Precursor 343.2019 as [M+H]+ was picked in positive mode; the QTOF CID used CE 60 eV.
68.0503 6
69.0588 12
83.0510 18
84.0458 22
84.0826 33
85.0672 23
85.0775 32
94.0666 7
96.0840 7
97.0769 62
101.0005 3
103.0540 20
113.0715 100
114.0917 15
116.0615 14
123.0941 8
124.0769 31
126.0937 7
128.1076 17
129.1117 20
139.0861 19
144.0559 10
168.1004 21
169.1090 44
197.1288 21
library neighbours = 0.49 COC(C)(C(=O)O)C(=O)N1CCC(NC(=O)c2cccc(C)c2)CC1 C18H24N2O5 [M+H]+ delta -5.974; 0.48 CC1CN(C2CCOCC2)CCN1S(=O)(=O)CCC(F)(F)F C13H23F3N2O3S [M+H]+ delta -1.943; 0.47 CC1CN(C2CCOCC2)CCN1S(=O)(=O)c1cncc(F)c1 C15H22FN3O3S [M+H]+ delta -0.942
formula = C20H26N2O3
fragments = 169.1090 C9H15NO2+, 168.1004 C9H14NO2+, 124.0769 C7H10NO+, 113.0715 C5H9N2O+, 97.0769 C5H9N2+, 85.0775 C4H9N2+, 84.0826 C5H10N+, 84.0458 C4H6NO+
smiles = O=C1C(N2CC=C(c3ccc(O)cc3)CC2)CCN1C1CCOCC1
